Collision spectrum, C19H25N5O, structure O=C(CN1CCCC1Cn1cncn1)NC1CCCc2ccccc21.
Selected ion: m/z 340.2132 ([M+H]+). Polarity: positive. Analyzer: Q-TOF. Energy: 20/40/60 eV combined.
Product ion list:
84.0809 (2, C5H10N+), 87.0554 (3, C3H7N2O+), 91.0544 (30, C7H7+), 96.0809 (41, C6H10N+), 115.0545 (3, C9H7+), 116.0623 (7, C9H8+), 129.0703 (6, C10H9+), 131.0860 (100, C10H11+), 141.1028 (63, C7H13N2O+), 165.1140 (7, C8H13N4+), 210.1358 (24, C9H16N5O+), 271.1810 (16, C17H23N2O+), 340.2136 (21, C19H26N5O+)
CCS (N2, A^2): 188.8
